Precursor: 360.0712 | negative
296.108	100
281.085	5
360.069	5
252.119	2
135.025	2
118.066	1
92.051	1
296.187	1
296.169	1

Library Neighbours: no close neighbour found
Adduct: [M-H]-
Candidate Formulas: C18H16FNO4S (+0.2 ppm), C17H14F2N3O2P (-1.9 ppm), C11H13F6N5S (-3.1 ppm); 57 CHNOPSFCl formulas within 5 ppm
Formula: C18H16FNO4S
Class: Phenylpropanoids and polyketides / Stilbenes
Name: Polmacoxib
Smiles: CC1(C)OC(c2ccc(S(N)(=O)=O)cc2)=C(c2cccc(F)c2)C1=O
Instrument: Orbitrap ID-X
Collision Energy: NCE 30%
